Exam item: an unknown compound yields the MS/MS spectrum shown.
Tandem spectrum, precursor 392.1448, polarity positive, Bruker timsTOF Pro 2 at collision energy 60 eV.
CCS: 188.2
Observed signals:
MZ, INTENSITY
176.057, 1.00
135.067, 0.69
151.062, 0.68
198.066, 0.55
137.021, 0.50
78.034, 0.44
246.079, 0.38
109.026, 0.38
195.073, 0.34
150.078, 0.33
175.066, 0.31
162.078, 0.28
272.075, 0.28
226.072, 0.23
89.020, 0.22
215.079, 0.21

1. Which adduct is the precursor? [M+H]+
2. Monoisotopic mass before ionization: 391.1368
3. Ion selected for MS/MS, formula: C17H17F3N7O+
4. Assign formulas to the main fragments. 198.066 C11H8N3O+, 176.057 C7H6N5O+, 135.067 C6H7N4+
5. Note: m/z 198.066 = C11H8N3O+
6. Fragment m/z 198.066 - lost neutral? C6H9F3N4
7. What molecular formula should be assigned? C17H16F3N7O
8. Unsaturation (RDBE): 12
9. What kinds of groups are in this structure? aniline nitrogen; pyridine; pyrrolidine; pyrimidine; trifluoromethyl
10. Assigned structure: Cc1ncc(-c2noc(C3(C(F)(F)F)CCN(c4ccccn4)C3)n2)c(N)n1
